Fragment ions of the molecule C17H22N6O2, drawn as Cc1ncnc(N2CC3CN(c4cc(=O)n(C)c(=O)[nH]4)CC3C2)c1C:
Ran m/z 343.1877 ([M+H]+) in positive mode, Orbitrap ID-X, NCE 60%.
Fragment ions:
219.1606: 1.00 (C12H19N4+), 109.0760: 0.52 (C6H9N2+), 174.1027: 0.48 (C10H12N3+), 70.0651: 0.46 (C4H8N+), 136.0870: 0.45 (C7H10N3+), 286.1665: 0.43, 150.1026: 0.31 (C8H12N3+), 124.0869: 0.27 (C6H10N3+), 83.0603: 0.21 (C4H7N2+), 44.0495: 0.21 (C2H6N+), 188.1183: 0.18 (C11H14N3+), 81.0447: 0.17 (C4H5N2+), 312.1455: 0.16 (C16H18N5O2+), 269.1398: 0.14, 200.1183: 0.14 (C12H14N3+), 94.0650: 0.13 (C6H8N+)
